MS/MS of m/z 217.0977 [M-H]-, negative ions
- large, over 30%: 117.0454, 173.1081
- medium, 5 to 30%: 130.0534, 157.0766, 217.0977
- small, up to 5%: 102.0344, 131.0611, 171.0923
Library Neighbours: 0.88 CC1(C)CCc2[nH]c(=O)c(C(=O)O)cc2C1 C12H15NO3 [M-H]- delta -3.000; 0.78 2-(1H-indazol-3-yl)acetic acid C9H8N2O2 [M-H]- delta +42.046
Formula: C12H14N2O2
Smiles: CC(C)C(C(=O)O)n1cnc2ccccc21
Instrument: Orbitrap ID-X
Collision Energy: merged NCE 20/30/60
